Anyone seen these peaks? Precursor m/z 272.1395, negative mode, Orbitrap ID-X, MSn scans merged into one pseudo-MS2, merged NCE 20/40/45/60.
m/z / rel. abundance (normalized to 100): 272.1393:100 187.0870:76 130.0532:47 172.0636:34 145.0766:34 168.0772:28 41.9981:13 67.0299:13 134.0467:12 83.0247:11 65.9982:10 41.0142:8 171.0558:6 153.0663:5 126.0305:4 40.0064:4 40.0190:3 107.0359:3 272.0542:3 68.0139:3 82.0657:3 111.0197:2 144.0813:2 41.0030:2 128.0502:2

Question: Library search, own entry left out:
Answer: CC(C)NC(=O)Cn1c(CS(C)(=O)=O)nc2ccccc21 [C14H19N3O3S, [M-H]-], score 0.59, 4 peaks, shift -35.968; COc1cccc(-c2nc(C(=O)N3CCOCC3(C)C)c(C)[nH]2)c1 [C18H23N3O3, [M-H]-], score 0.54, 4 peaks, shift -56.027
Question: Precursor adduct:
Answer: [M-H]-
Question: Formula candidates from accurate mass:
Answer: C10H19F4N3O (+1.3 ppm), C8H16FN9O (+2.2 ppm), C15H19N3O2 (-3.5 ppm), C7H21ClFN7O (-4.5 ppm); 6 CHNOPSFCl formulas within 5 ppm
Question: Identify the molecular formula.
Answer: C15H19N3O2
Question: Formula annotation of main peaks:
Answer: 168.0772 C7H10N3O2-, 67.0299 C3H3N2-, 41.9981 CNO-
Question: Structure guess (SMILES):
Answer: CC(Nc1cc(=O)n(C(C)C)c(=O)[nH]1)c1ccccc1
Question: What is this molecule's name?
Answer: Mavacamten
